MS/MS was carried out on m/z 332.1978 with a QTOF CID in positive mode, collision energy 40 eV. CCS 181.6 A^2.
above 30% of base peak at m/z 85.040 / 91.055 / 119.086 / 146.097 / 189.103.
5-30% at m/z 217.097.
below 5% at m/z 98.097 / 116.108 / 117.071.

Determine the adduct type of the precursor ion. [M+H]+. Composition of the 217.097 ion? C12H13N2O2+. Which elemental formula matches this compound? C18H25N3O3. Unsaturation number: 8. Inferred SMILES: CC1CC(O)CN(C(=O)CN2CCC(c3ccccc3)NC2=O)C1.
